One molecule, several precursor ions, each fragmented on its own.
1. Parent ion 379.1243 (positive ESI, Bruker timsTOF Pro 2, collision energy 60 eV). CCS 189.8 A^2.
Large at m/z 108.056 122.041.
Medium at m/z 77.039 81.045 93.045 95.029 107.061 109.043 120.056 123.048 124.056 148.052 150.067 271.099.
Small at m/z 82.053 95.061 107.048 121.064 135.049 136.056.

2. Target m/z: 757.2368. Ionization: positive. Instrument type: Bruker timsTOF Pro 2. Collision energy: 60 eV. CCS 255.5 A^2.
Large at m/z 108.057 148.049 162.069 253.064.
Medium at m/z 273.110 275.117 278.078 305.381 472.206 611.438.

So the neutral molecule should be 378.1170 from 379.1243 as [M+H]+; 378.1148 from 757.2368 as [2M+H]+.
Question: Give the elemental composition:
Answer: C17H19FN4O3S
Question: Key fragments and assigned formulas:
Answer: from the [M+H]+ precursor, 271.099 C14H12FN4O+; 150.067 C7H8N3O+; 124.056 C7H7FN+; 122.041 C7H5FN+; 108.056 C5H6N3+
Question: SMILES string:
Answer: CC(C)S(=O)(=O)N(Cc1cc(-c2cnn(C)c2)no1)c1ccccc1F
